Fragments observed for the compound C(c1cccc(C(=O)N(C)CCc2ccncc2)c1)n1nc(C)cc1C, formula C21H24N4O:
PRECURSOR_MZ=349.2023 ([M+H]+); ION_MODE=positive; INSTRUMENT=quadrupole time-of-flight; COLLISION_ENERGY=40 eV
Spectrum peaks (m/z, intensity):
• 244.1450  3 C14H18N3O+
• 213.1032  17 C13H13N2O+
• 185.1082  2 C12H13N2+
• 182.0971  8
• 148.0766  45 C9H10NO+
• 120.0813  2 C8H10N+
• 119.0497  19 C8H7O+
• 106.0659  100 C7H8N+
CCS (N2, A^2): 177.7
